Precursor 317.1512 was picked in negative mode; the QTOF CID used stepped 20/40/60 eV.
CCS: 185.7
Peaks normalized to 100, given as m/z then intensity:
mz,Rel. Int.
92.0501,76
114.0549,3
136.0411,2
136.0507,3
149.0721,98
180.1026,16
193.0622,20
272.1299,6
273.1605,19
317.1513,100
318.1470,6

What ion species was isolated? [M-H]-. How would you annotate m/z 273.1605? C16H21N2O2-. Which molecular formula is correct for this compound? C17H22N2O4. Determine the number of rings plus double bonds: 8. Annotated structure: O=C(CNC(=O)CCC1CCCC1)Nc1cccc(C(=O)O)c1.
